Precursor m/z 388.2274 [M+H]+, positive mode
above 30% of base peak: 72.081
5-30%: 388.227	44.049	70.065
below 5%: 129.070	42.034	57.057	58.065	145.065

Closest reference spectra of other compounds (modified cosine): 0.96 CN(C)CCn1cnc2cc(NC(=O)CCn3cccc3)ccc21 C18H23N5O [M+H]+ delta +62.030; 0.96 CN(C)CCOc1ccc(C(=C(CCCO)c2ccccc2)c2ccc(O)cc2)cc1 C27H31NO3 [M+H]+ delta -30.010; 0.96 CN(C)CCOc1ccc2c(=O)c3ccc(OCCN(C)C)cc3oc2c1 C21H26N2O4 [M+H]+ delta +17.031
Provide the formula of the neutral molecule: C26H29NO2
Assign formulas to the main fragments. 129.070 C10H9+, 72.081 C4H10N+, 70.065 C4H8N+, 44.049 C2H6N+, 42.034 C2H4N+
Any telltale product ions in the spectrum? 58.065 = dimethyliminium
Biosynthetic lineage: Shikimates and Phenylpropanoids / Flavonoids / Chalcones
Structure, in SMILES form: C(CN(C)C)Oc1ccc(C(=C(CC)c2ccccc2)c2ccc(O)cc2)cc1
Give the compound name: 4-Hydroxytamoxifen
Instrument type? Orbitrap ID-X
Collision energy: stepped or merged NCE 20/45/60
